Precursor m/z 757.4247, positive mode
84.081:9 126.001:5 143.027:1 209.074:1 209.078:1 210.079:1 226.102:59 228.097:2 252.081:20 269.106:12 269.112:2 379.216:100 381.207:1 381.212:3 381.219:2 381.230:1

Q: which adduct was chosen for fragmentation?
[2M+H]+
Write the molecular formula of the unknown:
C19H30N4O2S
MS2 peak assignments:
379.216 C19H31N4O2S+, 269.106 C11H17N4O2S+, 226.102 C10H16N3OS+
Anything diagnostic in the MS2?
84.081 = tetrahydropyridinium (piperidine type)
Propose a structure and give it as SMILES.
Cc1ncsc1C(=O)NC1CCN(C(=O)NC2CCCCCCC2)CC1
Instrument:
Bruker timsTOF Pro 2
Energy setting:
stepped 20/40/60 eV
CCS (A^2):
281.9
